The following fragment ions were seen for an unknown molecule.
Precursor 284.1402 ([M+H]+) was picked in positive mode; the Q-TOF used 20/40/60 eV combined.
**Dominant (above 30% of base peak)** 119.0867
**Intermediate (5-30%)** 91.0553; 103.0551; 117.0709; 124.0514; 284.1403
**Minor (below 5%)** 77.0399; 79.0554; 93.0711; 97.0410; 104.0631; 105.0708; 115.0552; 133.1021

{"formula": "C16H17N3O2", "smiles": "Cc1ccccc1C(C)Cc1nc(-c2ncoc2C)no1", "name": "3-(5-methyl-1,3-oxazol-4-yl)-5-[2-(2-methylphenyl)propyl]-1,2,4-oxadiazole"}
